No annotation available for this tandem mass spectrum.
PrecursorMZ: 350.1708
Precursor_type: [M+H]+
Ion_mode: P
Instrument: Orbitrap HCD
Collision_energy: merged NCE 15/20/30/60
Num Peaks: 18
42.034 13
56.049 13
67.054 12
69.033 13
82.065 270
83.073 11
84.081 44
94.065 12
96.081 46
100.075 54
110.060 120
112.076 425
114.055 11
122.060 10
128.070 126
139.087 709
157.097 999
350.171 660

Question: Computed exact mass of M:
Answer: 349.1638
Question: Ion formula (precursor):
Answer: C17H24N3O5+
Question: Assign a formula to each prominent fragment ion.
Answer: 157.097 C7H13N2O2+; 139.087 C7H11N2O+; 128.070 C6H10NO2+; 112.076 C6H10NO+; 110.060 C6H8NO+; 100.075 C5H10NO+; 96.081 C6H10N+; 82.065 C5H8N+
Question: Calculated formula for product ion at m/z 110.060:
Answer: C6H8NO+
Question: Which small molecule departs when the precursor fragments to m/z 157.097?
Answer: C10H11NO3
Question: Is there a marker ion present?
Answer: 84.081 = tetrahydropyridinium (piperidine type)
Question: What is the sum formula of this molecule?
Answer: C17H23N3O5
Question: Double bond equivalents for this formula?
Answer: 8
Question: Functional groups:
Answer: ester; amide; alcohol; methoxy; tertiary amine; benzene ring; piperidine
Question: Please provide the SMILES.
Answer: COC(=O)c1ccccc1N(C)C(=O)CN1CCCC(O)(C(N)=O)C1
Question: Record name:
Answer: methyl 2-[2-(3-carbamoyl-3-hydroxypiperidin-1-yl)-N-methylacetamido]benzoate
